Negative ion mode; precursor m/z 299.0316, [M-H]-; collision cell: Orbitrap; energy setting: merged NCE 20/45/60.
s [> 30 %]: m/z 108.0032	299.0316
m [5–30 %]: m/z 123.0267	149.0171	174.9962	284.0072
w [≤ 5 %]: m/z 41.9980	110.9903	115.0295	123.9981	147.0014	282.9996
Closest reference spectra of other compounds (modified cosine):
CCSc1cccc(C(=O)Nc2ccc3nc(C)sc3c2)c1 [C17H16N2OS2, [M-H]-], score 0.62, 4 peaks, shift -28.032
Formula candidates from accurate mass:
C15H12N2OS2 (-0.8 ppm), C7H13F4O6P (+1.0 ppm), C14H8N2O6 (+2.1 ppm); 36 CHNOPSFCl formulas within 5 ppm
Elemental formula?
C15H12N2OS2
Composition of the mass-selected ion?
C15H11N2OS2-
Can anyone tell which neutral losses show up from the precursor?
CH3 (a methyl radical) to 284.0072
Inferred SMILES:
CSc1cccc(C(=O)Nc2ccc3scnc3c2)c1
